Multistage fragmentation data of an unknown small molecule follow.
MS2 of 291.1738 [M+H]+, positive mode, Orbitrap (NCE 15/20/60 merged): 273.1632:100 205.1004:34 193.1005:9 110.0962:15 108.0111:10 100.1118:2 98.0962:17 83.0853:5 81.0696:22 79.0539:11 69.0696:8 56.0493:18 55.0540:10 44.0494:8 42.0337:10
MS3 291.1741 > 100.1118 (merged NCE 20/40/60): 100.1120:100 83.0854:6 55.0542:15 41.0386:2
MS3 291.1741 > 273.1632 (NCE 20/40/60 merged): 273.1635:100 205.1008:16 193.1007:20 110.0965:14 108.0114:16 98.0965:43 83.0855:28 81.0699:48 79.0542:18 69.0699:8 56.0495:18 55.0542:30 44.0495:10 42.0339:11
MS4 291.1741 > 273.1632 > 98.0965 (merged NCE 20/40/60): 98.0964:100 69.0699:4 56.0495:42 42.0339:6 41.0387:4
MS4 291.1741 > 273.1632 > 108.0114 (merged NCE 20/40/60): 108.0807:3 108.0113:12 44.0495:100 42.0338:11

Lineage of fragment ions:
C13H27N2O3S+ -(C7H13NO3S)-> C6H14N+
C13H27N2O3S+ -(H2O)-> C13H25N2O2S+ -(C7H13NO2S)-> C6H12N+
C13H27N2O3S+ -(H2O)-> C13H25N2O2S+ -(C11H19N)-> C2H6NO2S+
{"formula": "C13H26N2O3S", "smiles": "OC1(CN(C)S(=O)(=O)N2CCC(C)CC2)CCCC1"}
